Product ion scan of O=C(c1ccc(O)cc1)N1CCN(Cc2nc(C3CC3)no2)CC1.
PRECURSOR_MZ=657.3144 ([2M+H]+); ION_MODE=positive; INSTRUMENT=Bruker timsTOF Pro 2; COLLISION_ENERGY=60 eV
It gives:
big peaks	99.092 [C5H11N2+],121.029 [C7H5O2+],219.113 [C12H15N2O2+]
mid-size peaks	198.066,209.140 [C10H17N4O+]
Collision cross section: 248.0
